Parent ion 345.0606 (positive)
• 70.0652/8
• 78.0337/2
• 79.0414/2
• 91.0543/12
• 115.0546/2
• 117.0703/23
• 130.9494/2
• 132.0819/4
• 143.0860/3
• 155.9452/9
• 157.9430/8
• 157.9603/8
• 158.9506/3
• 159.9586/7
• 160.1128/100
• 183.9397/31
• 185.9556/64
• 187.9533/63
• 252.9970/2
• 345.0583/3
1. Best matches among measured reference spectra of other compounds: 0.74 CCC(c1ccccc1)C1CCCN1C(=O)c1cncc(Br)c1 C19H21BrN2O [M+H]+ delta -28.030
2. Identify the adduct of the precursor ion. [M+H]+
3. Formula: C17H17BrN2O
4. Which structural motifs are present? amide, benzene ring, pyridine, pyrrolidine, aryl bromide
5. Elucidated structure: O=C(c1cncc(Br)c1)N1CCCC1Cc1ccccc1
6. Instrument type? Bruker timsTOF Pro 2
7. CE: 40 eV
8. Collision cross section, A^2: 169.2
